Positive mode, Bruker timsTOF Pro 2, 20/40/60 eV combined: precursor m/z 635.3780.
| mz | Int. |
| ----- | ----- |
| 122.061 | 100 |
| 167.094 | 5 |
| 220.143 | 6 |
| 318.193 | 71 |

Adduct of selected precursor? [2M+H]+. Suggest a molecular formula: C16H23N5O2. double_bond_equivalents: 8. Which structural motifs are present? amide; tertiary amine; piperazine. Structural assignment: CCc1nc(CN2CCN(C(=O)c3ccc(C)n3C)CC2)no1.
